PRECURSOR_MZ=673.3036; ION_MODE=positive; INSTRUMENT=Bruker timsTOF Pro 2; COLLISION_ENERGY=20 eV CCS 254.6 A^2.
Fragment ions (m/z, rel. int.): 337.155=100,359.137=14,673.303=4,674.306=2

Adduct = [2M+H]+
Neutral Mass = 336.1474
Formula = C20H20N2O3
Fragments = 337.155 C20H21N2O3+
